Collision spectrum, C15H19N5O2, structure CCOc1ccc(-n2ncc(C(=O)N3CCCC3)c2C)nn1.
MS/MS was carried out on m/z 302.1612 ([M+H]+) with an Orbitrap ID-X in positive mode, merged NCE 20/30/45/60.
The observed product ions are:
m/z 55.054 <22> [C4H7+] 72.080 <5> [C4H10N+] 98.060 <18> [C5H8NO+] 108.055 <5> [C5H6N3+] 136.050 <15> [C6H6N3O+] 146.047 <14> 148.050 <27> [C7H6N3O+] 175.061 <7> [C8H7N4O+] 203.056 <74> [C9H7N4O2+] 231.088 <41> [C11H11N4O2+] 274.130 <5> [C13H16N5O2+] 302.161 <100> [C15H20N5O2+].
